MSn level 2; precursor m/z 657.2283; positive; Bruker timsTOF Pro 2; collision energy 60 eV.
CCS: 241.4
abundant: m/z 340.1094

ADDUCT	[2M+Na]+
NEUTRAL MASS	317.1198
FORMULA	C16H19N3O2S
SMILES	CC(=O)N1CCC(CN(C)C(=O)c2ccc3ncsc3c2)C1
